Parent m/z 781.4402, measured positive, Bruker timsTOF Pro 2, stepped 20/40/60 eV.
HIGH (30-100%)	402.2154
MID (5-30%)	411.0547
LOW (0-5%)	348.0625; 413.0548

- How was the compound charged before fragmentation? [2M+Na]+
- Formula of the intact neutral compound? C23H29N3O2
- Assigned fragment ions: 402.2154 C23H29N3NaO2+
